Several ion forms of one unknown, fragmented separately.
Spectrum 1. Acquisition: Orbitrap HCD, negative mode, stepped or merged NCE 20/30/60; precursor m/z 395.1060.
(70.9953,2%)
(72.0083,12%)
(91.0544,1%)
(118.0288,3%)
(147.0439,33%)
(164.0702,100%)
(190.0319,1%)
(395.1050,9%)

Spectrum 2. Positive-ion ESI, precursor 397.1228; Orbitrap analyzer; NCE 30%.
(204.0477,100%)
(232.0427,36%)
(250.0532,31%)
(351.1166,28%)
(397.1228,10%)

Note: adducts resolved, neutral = 396.1133 from 395.1060 as [M-H]-; 396.1155 from 397.1228 as [M+H]+.
Formula: C21H20N2O4S
Fragments: from the [M+H]+ precursor, 351.1166 C20H19N2O2S+, 232.0427 C12H10NO2S+, 204.0477 C11H10NOS+
Smiles: COc1ccccc1-c1nc(CC(=O)NC(Cc2ccccc2)C(=O)O)cs1
